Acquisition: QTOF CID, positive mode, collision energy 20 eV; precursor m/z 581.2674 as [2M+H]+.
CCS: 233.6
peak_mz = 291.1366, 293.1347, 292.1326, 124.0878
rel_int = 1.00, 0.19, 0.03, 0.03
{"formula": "C15H19ClN4", "fragments": "291.1366 C15H20ClN4+", "groups": "aniline nitrogen; benzene ring; aryl chloride", "smiles": "CCc1ccc(NCc2nnc3n2CCCC3)cc1Cl"}
